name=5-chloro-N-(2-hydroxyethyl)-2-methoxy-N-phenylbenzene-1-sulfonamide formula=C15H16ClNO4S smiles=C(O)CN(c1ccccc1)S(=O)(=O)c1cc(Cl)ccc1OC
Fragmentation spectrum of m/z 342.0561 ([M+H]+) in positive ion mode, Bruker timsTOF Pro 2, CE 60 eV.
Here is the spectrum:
77.040 (78, C6H5+), 79.055 (51, C6H7+), 106.066 (999, C7H8N+)
CCS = 166.3
